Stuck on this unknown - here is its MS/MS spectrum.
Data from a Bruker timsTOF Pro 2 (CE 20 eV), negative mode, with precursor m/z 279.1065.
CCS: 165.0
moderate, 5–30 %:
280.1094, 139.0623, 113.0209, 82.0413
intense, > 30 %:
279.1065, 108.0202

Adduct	[M-H]-
Formula	C13H14F2N4O
Smiles	CC(c1ccc(F)c(F)c1)N(C)C(=O)Nc1cn[nH]c1
